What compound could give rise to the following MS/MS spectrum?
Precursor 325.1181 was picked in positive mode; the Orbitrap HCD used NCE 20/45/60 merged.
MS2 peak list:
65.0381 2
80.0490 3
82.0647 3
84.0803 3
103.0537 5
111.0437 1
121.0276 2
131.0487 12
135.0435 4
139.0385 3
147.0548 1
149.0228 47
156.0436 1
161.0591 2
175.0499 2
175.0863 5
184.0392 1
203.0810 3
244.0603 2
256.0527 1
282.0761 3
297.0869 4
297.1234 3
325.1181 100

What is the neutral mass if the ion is [M+H]+? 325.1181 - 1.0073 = 324.1108 Da.
At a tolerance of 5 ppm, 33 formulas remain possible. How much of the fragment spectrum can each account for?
C18H16N2O4 -0.6 ppm, 99%
C13H17ClN6O2 +2.1 ppm, 98%
C12H17N6O3P +2.6 ppm, 88%
C15H17FN2O5 -4.1 ppm, 96%
Parsimony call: C18H16N2O4 (-0.6 ppm, RDBE 12) beats C13H17ClN6O2, which covers the fragments equally but needs more heteroatom kinds.
Identify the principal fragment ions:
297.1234 C17H17N2O3+, loss of carbon monoxide (CO)
297.0869 C16H13N2O4+, loss of ethylene (C2H4)
175.0863 C10H11N2O+, loss of C8H6O3
82.0647 C5H8N+, loss of C13H9NO4
What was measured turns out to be N#Cc1c(N2CCCCC2)cc(-c2ccc3c(c2)OCO3)oc1=O, i.e. C18H16N2O4.
